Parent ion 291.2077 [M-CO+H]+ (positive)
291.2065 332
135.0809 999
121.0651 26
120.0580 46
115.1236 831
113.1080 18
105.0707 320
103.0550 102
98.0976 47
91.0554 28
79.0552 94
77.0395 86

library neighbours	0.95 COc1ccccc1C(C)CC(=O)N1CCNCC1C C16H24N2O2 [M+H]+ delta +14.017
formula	C18H26N2O3
diagnostic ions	91.0554 = benzyl/tropylium; 77.0395 = phenyl
groups	amide; tertiary amine; benzene ring; piperidine
smiles	CN(C)CC1CCCCN1C(=O)CCc1cccc2c1OCO2
name	3-(1,3-dioxaindan-4-yl)-1-{2-[(dimethylamino)methyl]piperidin-1-yl}propan-1-one
instrument	Bruker timsTOF Pro 2
collision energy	stepped 20/40/60 eV
ccs	171.2
